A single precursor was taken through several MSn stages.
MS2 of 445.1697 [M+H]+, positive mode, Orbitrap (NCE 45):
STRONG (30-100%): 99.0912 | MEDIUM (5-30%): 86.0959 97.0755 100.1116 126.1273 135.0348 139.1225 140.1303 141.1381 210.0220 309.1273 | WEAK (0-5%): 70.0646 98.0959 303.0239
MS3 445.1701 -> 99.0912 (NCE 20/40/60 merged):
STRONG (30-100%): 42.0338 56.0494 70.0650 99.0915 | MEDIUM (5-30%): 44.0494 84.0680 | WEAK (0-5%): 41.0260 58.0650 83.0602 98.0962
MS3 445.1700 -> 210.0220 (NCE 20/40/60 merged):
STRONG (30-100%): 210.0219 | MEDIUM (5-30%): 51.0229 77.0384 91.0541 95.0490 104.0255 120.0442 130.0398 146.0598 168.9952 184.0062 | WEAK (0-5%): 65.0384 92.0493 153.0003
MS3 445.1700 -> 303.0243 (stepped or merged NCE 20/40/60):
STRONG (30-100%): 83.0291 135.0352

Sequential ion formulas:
C22H26FN4O3S+ -(C17H15FN2O3S)-> C5H11N2+
formula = C22H25FN4O3S
smiles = CCCCN1CCN(S(=O)(=O)c2ccccc2-c2nc(-c3ccc(F)cc3)no2)CC1
name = 1-BUTYL-4-{2-[3-(4-FLUOROPHENYL)-1,2,4-OXADIAZOL-5-YL]BENZENESULFONYL}PIPERAZINE
